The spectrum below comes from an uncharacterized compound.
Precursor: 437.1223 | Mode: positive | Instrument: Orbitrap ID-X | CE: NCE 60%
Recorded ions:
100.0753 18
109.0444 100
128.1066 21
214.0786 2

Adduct [M+H]+ -> M = 437.1223 - 1.0073 = 436.1150 Da
Elemental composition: C21H26BrFN2O2, -2.6 ppm, RDBE 9.
Which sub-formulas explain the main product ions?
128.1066 C7H14NO+, loss of C14H13BrFNO
109.0444 C7H6F+, loss of C14H21BrN2O2; fluorobenzyl
100.0753 C5H10NO+, loss of C16H17BrFNO; methylene-morpholinium
Confirmed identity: N-{5-bromo-2-[(2-fluorobenzyl)oxy]benzyl}-N-[3-(4-morpholinyl)propyl]amine, C21H26BrFN2O2, Fc1ccccc1COc1ccc(Br)cc1CNCCCN1CCOCC1
